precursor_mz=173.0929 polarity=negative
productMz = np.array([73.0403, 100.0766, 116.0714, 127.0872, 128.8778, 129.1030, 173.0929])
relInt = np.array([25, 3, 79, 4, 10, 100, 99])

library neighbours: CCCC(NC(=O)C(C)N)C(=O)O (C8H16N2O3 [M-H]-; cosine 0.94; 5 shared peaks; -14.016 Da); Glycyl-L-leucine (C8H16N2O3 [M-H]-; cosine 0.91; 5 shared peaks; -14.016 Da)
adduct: [M-H]-
formula: C7H14N2O3
neutral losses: CO2 (carbon dioxide) to 129.1030
groups: carboxylic acid; amide; primary amine
smiles: CC(C)C(NC(=O)CN)C(=O)O
name: Glycyl-L-valine
instrument: Orbitrap ID-X
collision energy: stepped or merged NCE 20/30/60
